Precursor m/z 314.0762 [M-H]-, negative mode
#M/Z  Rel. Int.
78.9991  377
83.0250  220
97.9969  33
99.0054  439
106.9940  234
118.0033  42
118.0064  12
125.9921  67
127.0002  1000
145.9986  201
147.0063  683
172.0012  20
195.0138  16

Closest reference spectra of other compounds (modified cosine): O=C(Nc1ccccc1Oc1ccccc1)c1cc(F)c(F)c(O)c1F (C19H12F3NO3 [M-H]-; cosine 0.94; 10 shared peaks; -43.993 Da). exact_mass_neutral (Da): 315.0831. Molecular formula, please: C13H12F3N3O3. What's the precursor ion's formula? C13H11F3N3O3-. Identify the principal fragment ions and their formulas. 147.0063 C6H2F3O-; 127.0002 C6HF2O-; 99.0054 C5HF2-. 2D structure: CCC(NC(=O)c1cc(F)c(F)c(O)c1F)c1noc(C)n1. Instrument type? Bruker timsTOF Pro 2. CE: 60 eV. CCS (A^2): 173.3.
